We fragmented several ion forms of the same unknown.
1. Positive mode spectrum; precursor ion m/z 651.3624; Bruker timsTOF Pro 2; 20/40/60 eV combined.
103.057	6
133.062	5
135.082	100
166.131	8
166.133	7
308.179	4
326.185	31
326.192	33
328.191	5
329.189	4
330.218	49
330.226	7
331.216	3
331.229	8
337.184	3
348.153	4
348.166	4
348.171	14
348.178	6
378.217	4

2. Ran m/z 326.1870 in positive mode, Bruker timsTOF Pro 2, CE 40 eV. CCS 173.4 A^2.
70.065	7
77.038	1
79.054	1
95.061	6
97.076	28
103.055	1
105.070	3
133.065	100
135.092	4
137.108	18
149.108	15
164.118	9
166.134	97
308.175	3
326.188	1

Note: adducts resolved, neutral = 325.1776 from 651.3624 as [2M+H]+, 325.1797 from 326.1870 as [M+H]+.
Question: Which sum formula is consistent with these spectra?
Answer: C19H23N3O2
Question: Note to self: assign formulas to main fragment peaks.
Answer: from the [2M+H]+ precursor, 326.185 C19H24N3O2+; 166.133 C9H16N3+; 135.082 C9H11O+
Question: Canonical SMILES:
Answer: C1C(c2cc(C)[nH]n2)CCCN1C(=O)Cc1ccc2c(c1)CCO2
